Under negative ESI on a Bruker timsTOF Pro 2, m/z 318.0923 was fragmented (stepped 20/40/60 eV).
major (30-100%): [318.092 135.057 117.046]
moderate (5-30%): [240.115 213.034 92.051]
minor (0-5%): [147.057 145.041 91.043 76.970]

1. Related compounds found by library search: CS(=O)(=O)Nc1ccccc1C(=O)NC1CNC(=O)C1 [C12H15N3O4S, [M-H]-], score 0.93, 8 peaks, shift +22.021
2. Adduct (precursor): [M-H]-
3. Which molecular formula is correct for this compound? C15H17N3O3S
4. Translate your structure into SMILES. c1(CCNC(=O)c2ccccc2NS(C)(=O)=O)ccccn1
